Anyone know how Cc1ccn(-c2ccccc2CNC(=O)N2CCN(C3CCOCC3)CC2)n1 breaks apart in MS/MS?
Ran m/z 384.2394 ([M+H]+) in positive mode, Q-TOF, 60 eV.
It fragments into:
strong (>30%): 171.092 144.081 130.065 156.069 154.066
medium (5-30%): 127.054 103.054 118.066 99.092 87.092 170.084 171.149 143.073 129.058 117.070 117.058
weak (<5%): 169.076 128.049 77.039 115.055
